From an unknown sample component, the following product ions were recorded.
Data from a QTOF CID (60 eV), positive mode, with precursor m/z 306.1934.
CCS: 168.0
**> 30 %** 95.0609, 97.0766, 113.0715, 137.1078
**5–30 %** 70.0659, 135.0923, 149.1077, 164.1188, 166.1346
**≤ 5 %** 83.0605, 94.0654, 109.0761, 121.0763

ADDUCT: [M+H]+
NEUTRAL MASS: 305.1852
FORMULA: C15H23N5O2
RDBE: 7
GROUPS: amide; urea; piperidine; pyrazole
SMILES: Cc1cc(C2CCCN(C(=O)CN3CCCNC3=O)C2)[nH]n1
